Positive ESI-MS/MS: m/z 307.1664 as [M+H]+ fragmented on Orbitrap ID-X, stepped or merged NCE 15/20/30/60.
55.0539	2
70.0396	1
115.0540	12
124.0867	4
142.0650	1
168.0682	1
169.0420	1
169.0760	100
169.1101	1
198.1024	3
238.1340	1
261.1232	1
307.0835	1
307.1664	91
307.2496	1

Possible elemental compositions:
C17H18N6 (-0.6 ppm), C9H22N8O2S (+1.6 ppm), C16H28ClFS (+2.3 ppm); 12 CHNOPSFCl formulas within 5 ppm
Formula:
C17H18N6
Putative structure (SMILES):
c1ncc(-c2ccc(CN3CC(Cn4cncn4)C3)cc2)cn1
